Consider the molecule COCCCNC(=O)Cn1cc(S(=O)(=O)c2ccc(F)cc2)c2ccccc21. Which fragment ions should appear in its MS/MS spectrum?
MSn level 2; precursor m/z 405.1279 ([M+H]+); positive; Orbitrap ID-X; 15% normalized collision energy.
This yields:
(373.101 100)[C19H18FN2O3S+] (246.136 36)[C14H18N2O2+] (327.016 25) (405.128 18)[C20H22FN2O4S+] (309.006 5) (214.110 5) (245.130 2)
